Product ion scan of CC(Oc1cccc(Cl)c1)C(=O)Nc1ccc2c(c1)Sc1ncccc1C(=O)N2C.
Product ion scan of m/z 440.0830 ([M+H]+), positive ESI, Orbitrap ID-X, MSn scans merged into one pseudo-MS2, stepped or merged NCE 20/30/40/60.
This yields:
m/z 75.0228 | 38%; 91.0541 | 32%; 155.0256 | 44%; 182.0712 | 32%; 225.0897 | 80%; 243.0461 | 27%; 250.0974 | 24%; 257.0616 | 26%; 258.0694 | 100%; 280.1081 | 30%; 284.0852 | 79%; 440.0820 | 72%
